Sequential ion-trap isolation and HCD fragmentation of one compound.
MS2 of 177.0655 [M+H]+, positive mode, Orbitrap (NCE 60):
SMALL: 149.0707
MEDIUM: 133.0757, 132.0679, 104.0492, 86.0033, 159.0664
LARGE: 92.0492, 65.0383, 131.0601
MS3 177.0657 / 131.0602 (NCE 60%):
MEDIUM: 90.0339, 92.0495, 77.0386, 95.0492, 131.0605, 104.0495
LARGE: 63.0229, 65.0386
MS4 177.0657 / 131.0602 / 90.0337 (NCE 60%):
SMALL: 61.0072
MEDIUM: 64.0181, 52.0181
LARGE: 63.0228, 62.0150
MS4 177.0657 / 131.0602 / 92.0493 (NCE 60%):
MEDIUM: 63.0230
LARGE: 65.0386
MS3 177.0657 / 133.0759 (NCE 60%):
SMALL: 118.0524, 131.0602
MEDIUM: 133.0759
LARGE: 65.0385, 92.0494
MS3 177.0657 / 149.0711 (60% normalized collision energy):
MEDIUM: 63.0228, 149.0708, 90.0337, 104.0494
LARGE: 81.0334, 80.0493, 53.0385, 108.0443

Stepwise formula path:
C9H9N2O2+, minus CH2O2 gives C8H7N2+, minus C2H3N gives C6H4N+
C9H9N2O2+, minus CH2O2 gives C8H7N2+, minus C2HN gives C6H6N+
C9H9N2O2+, minus CO2 gives C8H9N2+
C9H9N2O2+, minus CO gives C8H9N2O+
formula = C9H8N2O2
smiles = Cc1nc2ccc(C(=O)O)cc2[nH]1
